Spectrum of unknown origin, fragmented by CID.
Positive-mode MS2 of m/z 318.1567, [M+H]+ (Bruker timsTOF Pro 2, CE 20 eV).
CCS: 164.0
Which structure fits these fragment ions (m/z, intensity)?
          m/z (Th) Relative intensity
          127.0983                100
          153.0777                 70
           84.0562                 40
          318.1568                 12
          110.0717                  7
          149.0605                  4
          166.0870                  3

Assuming [M+H]+, subtracting the adduct gives 318.1567 - 1.0073 = 317.1494 Da for the neutral.
Mass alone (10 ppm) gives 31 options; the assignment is C15H19N5O3, error +2.0 ppm, RDBE 9.
Candidate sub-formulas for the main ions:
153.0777 C6H9N4O+, loss of C9H11NO2
149.0605 C9H9O2+, loss of C6H11N5O
127.0983 C5H11N4+, loss of C10H9NO3
110.0717 C5H8N3+, loss of C10H12N2O3
84.0562 C3H6N3+, loss of C12H14N2O3
Observed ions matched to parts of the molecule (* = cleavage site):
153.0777 *C(=O)NC(C)c1nncn1C
149.0605 *CCc1ccc2c(c1)OCO2
127.0983 *NC(C)c1nncn1C
110.0717 *C(C)c1nncn1C
Note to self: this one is CC(NC(=O)NCCc1ccc2c(c1)OCO2)c1nncn1C, C15H19N5O3.
